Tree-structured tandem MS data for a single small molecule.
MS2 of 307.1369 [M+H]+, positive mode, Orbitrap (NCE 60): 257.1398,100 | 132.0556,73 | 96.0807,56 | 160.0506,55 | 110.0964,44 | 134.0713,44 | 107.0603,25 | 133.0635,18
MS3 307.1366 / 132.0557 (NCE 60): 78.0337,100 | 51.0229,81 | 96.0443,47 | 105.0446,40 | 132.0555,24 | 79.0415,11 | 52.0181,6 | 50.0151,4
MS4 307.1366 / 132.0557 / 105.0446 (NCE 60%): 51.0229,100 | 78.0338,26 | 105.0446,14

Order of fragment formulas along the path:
C15H17F2N4O+, minus C8H11F2NO gives C7H6N3+, minus CHN gives C6H5N2+
Q: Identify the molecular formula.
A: C15H16F2N4O
Q: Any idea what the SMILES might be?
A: O=C(Cn1ncc2ncccc21)N1CCC2(CC1)CC2(F)F
